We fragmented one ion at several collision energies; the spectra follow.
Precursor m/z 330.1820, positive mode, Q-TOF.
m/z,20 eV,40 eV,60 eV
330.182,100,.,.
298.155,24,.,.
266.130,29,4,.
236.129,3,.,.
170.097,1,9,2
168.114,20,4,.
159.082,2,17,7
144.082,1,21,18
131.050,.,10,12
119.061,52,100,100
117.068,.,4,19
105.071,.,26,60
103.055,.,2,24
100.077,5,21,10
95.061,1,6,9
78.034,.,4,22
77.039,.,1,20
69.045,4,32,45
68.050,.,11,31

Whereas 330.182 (C18H24N3O3+) is the most intense fragment under gentle conditions, 119.061 (C7H7N2+) prevails under harsh ones.
Adduct	[M+H]+
Fragments	298.155 C17H20N3O2+, 266.130 C16H16N3O+, 168.114 C8H14N3O+, 144.082 C10H10N+, 131.050 C9H7O+, 119.061 C7H7N2+, 105.071 C8H9+, 103.055 C8H7+
Formula	C18H23N3O3
Smiles	c1(C2CC(OC)CN2C(=O)Cc2cccc(COC)c2)ncc[nH]1
